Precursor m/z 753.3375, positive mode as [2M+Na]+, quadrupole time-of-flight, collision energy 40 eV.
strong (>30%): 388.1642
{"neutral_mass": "365.1739", "formula": "C21H23N3O3"}
